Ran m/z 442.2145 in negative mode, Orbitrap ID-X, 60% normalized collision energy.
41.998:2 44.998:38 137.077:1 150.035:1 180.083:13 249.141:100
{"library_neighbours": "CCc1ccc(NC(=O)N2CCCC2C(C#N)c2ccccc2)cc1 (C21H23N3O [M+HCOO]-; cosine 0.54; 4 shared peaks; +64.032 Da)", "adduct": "[M+HCOO]-", "formula": "C23H28FN3O2", "fragments": "249.141 C14H18FN2O-, 180.083 C10H11FNO-", "rdbe": "11", "groups": "amide, urea, benzene ring, piperidine, aryl fluoride", "smiles": "C(Cc1ccccc1)NC(=O)N1CCCC(C)(C(=O)NCc2ccc(F)cc2)C1", "name": "N3-[(4-FLUOROPHENYL)METHYL]-3-METHYL-N1-(2-PHENYLETHYL)PIPERIDINE-1,3-DICARBOXAMIDE"}
